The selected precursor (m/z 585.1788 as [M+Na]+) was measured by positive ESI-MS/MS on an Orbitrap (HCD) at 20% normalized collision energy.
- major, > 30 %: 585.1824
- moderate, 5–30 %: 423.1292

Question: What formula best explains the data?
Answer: C24H34O15
Question: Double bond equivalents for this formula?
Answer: 8
Question: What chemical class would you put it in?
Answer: Phenylpropanoids and polyketides / Cinnamic acids and derivatives
Question: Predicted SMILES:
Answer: COc1cc(C=CC(=O)OC2C(O)C(CO)OC2(CO)OC2OC(CO)C(O)C(O)C2O)cc(OC)c1OC
Question: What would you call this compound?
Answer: Glomeratose A
Question: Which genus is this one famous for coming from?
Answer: Polygala
